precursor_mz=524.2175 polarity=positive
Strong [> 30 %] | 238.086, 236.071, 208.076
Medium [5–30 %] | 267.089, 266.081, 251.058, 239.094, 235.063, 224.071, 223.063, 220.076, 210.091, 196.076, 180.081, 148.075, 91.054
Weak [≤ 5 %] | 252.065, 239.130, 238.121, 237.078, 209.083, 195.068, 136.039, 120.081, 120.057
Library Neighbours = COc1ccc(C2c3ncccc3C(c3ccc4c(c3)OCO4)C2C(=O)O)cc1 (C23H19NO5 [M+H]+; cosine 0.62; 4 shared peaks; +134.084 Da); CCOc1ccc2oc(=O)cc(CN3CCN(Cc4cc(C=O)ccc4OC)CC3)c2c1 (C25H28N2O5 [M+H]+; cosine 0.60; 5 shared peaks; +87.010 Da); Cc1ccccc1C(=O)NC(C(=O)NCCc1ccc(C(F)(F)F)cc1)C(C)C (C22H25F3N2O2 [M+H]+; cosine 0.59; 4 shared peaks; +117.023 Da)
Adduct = [M+H]+
Formula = C31H29N3O5
Fragments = 266.081 C16H12NO3+, 238.086 C15H12NO2+, 236.071 C15H10NO2+, 210.091 C14H12NO+, 208.076 C14H10NO+, 196.076 C13H10NO+, 148.075 C9H10NO+, 91.054 C7H7+
Class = Diazanaphthalenes / Benzodiazines
Smiles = COc1ccc(C2Nc3cccc(O)c3C(=O)N2Cc2ccccc2)cc1COc1ccc(NC(C)=O)cc1
Instrument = Orbitrap ID-X
Collision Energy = 60% (normalized)
